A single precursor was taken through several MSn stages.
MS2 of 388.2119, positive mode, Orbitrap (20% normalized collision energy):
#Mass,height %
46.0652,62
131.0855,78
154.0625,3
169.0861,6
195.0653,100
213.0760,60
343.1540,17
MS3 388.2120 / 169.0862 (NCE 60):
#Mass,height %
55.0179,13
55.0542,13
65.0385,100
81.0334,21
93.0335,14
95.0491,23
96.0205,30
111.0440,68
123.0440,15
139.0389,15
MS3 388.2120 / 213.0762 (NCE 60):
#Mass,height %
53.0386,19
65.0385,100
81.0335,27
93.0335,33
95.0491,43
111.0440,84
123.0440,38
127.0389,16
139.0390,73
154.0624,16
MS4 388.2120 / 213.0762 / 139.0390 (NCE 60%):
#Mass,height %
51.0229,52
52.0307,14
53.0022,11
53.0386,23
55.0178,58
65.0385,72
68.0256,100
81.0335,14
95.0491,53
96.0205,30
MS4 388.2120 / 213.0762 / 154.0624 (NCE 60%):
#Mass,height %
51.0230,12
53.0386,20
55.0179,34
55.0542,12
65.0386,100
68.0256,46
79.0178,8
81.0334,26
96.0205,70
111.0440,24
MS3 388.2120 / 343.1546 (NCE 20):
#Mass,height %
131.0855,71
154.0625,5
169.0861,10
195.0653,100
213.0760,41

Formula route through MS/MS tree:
C22H30NO5+, minus C13H17NO2 gives C9H13O3+
C22H30NO5+, minus C12H17N gives C10H13O5+, minus C2H3O2 gives C8H10O3+
C22H30NO5+, minus C2H7N gives C20H23O5+
Question: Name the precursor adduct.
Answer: [M+H]+
Question: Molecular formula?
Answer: C22H29NO5
Question: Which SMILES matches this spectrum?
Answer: CCC(COC(=O)c1cc(OC)c(OC)c(OC)c1)(c1ccccc1)N(C)C
